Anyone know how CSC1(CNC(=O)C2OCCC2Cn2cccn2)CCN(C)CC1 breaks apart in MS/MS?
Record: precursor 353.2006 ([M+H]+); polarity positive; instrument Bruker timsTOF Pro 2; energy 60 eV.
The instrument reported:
**over 30%** 83.0499 [C5H7O+], 110.0973 [C7H12N+], 115.0581 [C6H11S+]
**5 to 30%** 73.0127, 79.0571, 80.0502 [C5H6N+], 81.0701 [C6H9+], 82.0659 [C5H8N+], 94.0666 [C6H8N+], 95.0737 [C6H9N+], 108.0814 [C7H10N+], 194.1166 [C11H16NO2+]
**up to 5%** 67.0530 [C5H7+], 91.0547 [C7H7+], 106.0653 [C7H8N+], 130.0661
